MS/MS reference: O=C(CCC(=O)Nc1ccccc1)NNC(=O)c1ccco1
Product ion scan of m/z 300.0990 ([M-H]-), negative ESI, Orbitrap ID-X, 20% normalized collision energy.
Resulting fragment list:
over 30%: 125.035 / 174.055 / 207.040 / 300.098. 5 to 30%: 98.024. up to 5%: 92.050.
